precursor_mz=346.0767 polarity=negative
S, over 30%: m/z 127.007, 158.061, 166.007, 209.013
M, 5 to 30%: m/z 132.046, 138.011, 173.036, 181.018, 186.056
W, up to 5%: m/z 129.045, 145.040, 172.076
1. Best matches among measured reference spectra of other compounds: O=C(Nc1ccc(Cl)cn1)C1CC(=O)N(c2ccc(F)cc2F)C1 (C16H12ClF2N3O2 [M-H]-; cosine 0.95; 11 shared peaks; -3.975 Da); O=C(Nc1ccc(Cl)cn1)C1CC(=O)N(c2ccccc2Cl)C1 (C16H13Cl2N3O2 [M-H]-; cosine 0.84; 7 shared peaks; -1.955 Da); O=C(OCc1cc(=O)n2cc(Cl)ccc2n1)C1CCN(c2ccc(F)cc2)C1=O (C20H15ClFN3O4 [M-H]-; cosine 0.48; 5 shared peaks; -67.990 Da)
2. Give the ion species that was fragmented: [M-H]-
3. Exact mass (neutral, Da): 347.0837
4. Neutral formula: C17H15ClFN3O2
5. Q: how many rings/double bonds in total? 11
6. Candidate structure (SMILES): Cc1ccc(N2CC(C(=O)Nc3ccc(Cl)cn3)CC2=O)c(F)c1
7. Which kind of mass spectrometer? Bruker timsTOF Pro 2
8. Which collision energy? 40 eV
9. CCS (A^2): 186.1
